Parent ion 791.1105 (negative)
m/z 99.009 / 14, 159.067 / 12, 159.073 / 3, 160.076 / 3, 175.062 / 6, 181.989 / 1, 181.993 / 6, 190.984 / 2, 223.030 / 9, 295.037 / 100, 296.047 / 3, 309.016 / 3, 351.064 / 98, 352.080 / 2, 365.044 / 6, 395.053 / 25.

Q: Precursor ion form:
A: [2M-H]-
Q: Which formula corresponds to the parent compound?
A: C17H14F2N2O5S
Q: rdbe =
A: 11
Q: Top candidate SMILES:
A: O=C(O)C1CC(=O)N(c2ccc(S(=O)(=O)Nc3ccc(F)cc3F)cc2)C1
Q: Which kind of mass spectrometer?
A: Bruker timsTOF Pro 2
Q: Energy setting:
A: 60 eV
Q: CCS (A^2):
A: 250.3
